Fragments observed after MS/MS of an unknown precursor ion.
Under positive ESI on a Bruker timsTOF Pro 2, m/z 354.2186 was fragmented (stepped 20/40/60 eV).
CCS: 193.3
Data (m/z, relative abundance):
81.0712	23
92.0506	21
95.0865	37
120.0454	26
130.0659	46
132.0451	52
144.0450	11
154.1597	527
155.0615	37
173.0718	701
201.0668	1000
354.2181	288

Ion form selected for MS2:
[M+H]+
Suggest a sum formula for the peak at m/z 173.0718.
C10H9N2O+
Neutral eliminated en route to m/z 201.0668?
C10H19N
What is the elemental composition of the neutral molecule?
C21H27N3O2
Assigned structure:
O=C(CCc1nc2ccccc2c(=O)[nH]1)N1CCCC1CC1CCCC1
